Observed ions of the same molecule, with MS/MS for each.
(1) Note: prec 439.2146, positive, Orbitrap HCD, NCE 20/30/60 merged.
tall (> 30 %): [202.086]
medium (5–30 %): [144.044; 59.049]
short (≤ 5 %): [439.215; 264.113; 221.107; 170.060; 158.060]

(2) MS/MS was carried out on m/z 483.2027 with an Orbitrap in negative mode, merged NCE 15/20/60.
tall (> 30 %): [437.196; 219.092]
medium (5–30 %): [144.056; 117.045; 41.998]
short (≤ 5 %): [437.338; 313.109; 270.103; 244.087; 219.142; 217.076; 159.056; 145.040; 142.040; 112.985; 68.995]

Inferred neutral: 438.2073 from 439.2146 as [M+H]+, 438.2045 from 483.2027 as [M+HCOO]-
{"formula": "C27H26N4O2", "fragments": "from the [M+HCOO]- precursor, 437.196 C27H25N4O2-; 219.092 C15H11N2-; 144.056 C8H6N3-; 117.045 C7H5N2-; 41.998 CNO-", "smiles": "COCCn1cc(C(=O)NC(Cc2ccccc2)c2nc3ccccc3[nH]2)c2ccccc21"}
